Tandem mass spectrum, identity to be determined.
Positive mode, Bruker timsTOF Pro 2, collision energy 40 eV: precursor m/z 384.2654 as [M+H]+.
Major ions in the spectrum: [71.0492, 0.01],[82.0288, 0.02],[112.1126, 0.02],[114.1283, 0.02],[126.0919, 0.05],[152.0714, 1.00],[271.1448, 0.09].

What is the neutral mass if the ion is [M+H]+? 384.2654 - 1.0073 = 383.2581 Da.
We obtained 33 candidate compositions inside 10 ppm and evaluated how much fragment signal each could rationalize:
C20H34FN3O3 -0.8 ppm, 92%
C21H38NO3P -2.1 ppm, 92%
C23H33N3O2 +2.2 ppm, 100%
C22H38ClNO2 -2.6 ppm, 92%
C20H37N3O2S -6.6 ppm, 92%
Taking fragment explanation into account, C23H33N3O2 ranks highest (+2.2 ppm; RDBE 9).
Fragment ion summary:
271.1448 C16H19N2O2+, loss of C7H15N
152.0714 C8H10NO2+, loss of C15H24N2
126.0919 C7H12NO+, loss of C16H22N2O
Candidate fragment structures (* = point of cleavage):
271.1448 *Cc1ccc(CNC(=O)c2c(C)noc2C(C)C)cc1
152.0714 *C(=O)c1c(C)noc1C(C)C
126.0919 *c1c(C)noc1C(C)C
Record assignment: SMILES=Cc1noc(C(C)C)c1C(=O)NCc1ccc(CN2CC(C)CC(C)C2)cc1; formula=C23H33N3O2
Alternative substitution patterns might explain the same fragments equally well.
